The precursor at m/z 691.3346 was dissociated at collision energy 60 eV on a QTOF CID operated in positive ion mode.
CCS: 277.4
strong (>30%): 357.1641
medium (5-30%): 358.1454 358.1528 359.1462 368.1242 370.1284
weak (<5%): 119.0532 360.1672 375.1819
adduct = [2M+Na]+
formula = C18H26N2O2S
smiles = CCCC1SCCN1C(=O)c1ccc(N2CCC(O)CC2)cc1
